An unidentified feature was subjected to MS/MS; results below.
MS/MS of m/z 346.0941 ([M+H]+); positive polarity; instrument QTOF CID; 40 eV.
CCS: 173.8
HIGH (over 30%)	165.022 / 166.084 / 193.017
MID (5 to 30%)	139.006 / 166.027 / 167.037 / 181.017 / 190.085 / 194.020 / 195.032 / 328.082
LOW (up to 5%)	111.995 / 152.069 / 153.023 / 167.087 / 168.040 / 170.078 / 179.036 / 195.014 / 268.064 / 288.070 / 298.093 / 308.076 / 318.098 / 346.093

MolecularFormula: C15H15ClF3N3O. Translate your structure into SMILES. O=c1cc(CN2CCCC(C(F)(F)F)C2)nc2ccc(Cl)cn12.
